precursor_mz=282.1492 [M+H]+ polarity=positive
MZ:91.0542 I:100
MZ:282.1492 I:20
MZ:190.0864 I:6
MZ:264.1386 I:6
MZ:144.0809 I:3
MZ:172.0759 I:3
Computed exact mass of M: 281.1416. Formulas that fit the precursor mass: C18H19NO2 (+1.2 ppm), C13H22F3NS (-2.1 ppm), C8H17F2N7O2 (+2.6 ppm), C15H20FNO3 (-2.8 ppm); 10 CHNOPSFCl formulas within 5 ppm. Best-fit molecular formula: C18H19NO2. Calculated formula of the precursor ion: C18H20NO2+. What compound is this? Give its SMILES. c1ccc(C2CN(Cc3ccccc3)CC2C(=O)O)cc1. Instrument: Orbitrap ID-X. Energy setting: NCE 30.
